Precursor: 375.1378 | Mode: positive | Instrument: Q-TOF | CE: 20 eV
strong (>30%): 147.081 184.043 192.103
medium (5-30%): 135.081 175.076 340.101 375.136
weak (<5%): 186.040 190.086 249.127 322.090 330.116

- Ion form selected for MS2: [M+H]+
- State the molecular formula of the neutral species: C19H22N2O4S
- What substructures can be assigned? amide; sulfonamide; benzene ring
- Resolved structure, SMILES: CC(NC(=O)COc1ccc2c(c1)CCC2)c1cccc(S(N)(=O)=O)c1
